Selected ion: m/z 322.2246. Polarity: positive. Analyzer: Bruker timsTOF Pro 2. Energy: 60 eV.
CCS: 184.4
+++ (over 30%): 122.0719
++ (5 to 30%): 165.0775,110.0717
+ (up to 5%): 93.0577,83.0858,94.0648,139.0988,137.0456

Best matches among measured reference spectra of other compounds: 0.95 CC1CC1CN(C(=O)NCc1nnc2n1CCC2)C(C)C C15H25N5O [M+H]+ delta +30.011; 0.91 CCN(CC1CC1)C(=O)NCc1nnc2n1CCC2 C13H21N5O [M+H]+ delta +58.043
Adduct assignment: [M+H]+
Formulas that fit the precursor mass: C16H27N5O2 (+2.6 ppm), C11H28ClN9 (+5.3 ppm), C15H31NO6 (+6.8 ppm), C13H31N5O2S (-7.9 ppm), C11H25F2N9 (-8.6 ppm); 10 CHNOPSFCl formulas within 10 ppm
MolecularFormula: C16H27N5O2
What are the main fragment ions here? 165.0775 C7H9N4O+, 122.0719 C6H8N3+, 110.0717 C5H8N3+, 93.0577 C6H7N+
Calc. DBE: 6
Elucidated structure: CC(O)CN(C(=O)NCc1nnc2n1CCC2)C1CCCCC1
